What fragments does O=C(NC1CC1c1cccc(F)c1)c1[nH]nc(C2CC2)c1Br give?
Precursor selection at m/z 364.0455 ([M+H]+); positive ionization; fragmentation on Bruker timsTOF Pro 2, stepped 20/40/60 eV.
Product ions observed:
212.9662 (100, C7H6BrN2O+), 78.0463 (40), 135.0609 (24, C9H8F+), 105.0338 (19), 152.0875 (19, C9H11FN+), 77.0385 (14, C6H5+), 364.0455 (12, C16H16BrFN3O+)
